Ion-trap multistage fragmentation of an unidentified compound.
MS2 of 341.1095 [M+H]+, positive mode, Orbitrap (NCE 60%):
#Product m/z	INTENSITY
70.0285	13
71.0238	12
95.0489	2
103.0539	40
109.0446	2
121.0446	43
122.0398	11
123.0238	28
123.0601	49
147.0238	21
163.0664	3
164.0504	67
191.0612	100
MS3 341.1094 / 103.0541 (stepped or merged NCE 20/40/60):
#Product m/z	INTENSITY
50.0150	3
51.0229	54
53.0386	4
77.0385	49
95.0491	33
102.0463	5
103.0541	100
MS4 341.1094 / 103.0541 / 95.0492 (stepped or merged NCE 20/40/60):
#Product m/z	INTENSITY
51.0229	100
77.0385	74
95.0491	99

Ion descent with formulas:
C19H15F2N2O2+, minus C11H8F2N2O2 gives C8H7+
{"formula": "C19H14F2N2O2", "smiles": "CC(C(=O)c1ccc(F)cc1)n1cnc(-c2ccc(F)cc2)cc1=O"}
